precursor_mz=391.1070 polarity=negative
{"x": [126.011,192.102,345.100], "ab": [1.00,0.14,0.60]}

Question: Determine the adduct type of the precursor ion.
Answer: [M+HCOO]-
Question: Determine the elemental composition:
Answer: C18H19ClN2O3
Question: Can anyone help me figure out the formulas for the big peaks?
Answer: 345.100 C18H18ClN2O3-; 192.102 C11H14NO2-
Question: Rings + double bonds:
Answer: 10
Question: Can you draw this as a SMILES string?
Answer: O=C(Nc1ccc(Cl)cc1)Nc1cccc(OCC2CCCO2)c1
Question: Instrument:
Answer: Orbitrap ID-X
Question: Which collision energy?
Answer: 20% (normalized)
